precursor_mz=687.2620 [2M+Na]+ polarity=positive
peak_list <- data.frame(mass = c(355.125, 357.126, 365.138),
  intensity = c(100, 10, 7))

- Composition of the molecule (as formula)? C18H21FN2OS
- Formula, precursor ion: C36H42F2N4NaO2S2+
- Instrument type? Bruker timsTOF Pro 2
- Which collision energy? 40 eV
- CCS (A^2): 264.0
